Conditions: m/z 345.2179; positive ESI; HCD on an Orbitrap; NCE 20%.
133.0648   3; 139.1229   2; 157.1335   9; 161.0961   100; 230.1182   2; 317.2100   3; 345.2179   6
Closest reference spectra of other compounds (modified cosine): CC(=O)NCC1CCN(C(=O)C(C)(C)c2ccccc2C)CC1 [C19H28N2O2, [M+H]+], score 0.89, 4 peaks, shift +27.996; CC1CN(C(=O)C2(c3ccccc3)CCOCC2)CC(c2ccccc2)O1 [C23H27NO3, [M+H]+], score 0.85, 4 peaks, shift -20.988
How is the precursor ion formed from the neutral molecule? [M+H]+
What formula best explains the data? C20H28N2O3
Which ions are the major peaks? 161.0961 C11H13O+, 157.1335 C8H17N2O+, 133.0648 C9H9O+
SMILES: COc1ccc(C2(C(=O)N3CCC(N(C)C(C)=O)CC3)CCC2)cc1
